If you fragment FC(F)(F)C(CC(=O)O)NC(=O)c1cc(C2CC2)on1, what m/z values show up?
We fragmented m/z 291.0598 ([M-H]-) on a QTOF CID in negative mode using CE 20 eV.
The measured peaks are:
108.046	999	C6H6NO-
162.001	70	C5H2F2NO3-
182.007	63	C5H3F3NO3-
141.995	58
291.060	28	C11H10F3N2O4-
Ion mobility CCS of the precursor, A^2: 215.6
